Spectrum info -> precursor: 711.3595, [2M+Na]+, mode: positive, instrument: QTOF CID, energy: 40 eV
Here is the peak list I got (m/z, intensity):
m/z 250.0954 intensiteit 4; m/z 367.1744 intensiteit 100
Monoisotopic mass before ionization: 344.1848
Which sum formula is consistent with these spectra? C18H24N4O3
Label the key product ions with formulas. 367.1744 C18H24N4NaO3+, 250.0954 C13H13N3NaO+
Calculate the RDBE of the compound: 9
Present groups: alcohol; urea; benzene ring; pyrazole
Structure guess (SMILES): Cc1cc(C)cc(-n2nc(NC(=O)NC3(CO)CCOC3)cc2C)c1
